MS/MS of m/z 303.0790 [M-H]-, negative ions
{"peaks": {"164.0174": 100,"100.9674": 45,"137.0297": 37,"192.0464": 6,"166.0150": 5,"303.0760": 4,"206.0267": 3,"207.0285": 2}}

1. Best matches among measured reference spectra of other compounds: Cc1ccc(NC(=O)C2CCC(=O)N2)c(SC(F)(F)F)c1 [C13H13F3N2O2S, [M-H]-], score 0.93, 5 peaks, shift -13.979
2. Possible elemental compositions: C15H13FN2O4 (+1.1 ppm), C13H15F3N2OS (+1.8 ppm), C9H15F3N2O6 (-6.4 ppm), C8H18FN2O7P (+8.9 ppm); 64 CHNOPSFCl formulas within 10 ppm
3. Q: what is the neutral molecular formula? C13H15F3N2OS
4. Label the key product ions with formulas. 206.0267 C8H7F3NS-, 164.0174 C8H6NOS-, 137.0297 C7H7NS-, 100.9674 CF3S-
5. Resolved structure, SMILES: C1CNCC1C(=O)Nc1ccc(C)cc1SC(F)(F)F
6. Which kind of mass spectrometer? Bruker timsTOF Pro 2
7. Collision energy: 40 eV
8. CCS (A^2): 165.4
